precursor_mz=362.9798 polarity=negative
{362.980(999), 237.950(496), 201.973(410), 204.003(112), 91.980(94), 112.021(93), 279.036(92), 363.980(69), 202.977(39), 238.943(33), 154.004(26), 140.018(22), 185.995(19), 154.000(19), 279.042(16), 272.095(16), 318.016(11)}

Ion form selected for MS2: [M-H]-
Which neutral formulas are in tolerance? C13H14Cl2N2O2S2 (-0.8 ppm), C13H7F3O7S (+1.7 ppm), C11H9F5O4S2 (+2.3 ppm); 165 CHNOPSFCl formulas within 10 ppm
Which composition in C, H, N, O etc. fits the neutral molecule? C13H14Cl2N2O2S2
Which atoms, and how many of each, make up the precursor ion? C13H13Cl2N2O2S2-
Write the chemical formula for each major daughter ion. 237.950 C7H6Cl2NO2S-; 201.973 C7H5ClNO2S-; 91.980 CH2NO2S-
What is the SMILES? Cc1cnc(CCNS(=O)(=O)Cc2ccc(Cl)cc2Cl)s1
Which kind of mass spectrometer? Bruker timsTOF Pro 2
Which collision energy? 20 eV
Collision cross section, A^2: 188.4
